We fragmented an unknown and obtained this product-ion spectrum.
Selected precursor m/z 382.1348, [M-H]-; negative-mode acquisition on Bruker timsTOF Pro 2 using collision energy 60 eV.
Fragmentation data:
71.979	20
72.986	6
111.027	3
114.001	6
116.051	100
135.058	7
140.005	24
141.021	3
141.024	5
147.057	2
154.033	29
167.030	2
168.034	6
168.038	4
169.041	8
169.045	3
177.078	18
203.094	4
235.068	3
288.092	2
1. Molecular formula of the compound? C19H21N5O2S
2. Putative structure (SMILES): O=C(C(C)Nc1nn2c(=O)cc(CCC)nc2s1)N1Cc2ccccc2C1
